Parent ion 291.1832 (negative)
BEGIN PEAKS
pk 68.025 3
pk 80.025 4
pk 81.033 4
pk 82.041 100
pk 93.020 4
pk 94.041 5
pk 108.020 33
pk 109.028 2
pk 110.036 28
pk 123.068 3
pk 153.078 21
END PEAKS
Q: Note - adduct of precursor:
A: [M-H]-
Q: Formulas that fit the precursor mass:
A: C8H24N10S (-0.5 ppm), C15H24N4O2 (+1.9 ppm), C10H25ClN8 (+4.8 ppm); 10 CHNOPSFCl formulas within 10 ppm
Q: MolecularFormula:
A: C15H24N4O2
Q: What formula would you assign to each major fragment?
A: 153.078 C6H9N4O-, 110.036 C4H4N3O-, 108.020 C4H2N3O-, 94.041 C4H4N3-, 82.041 C3H4N3-
Q: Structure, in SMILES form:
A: O=C(C1CCCCCCC1)N1CCOCC1c1nc[nH]n1
Q: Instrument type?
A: Bruker timsTOF Pro 2
Q: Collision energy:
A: 60 eV
Q: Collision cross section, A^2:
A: 170.7
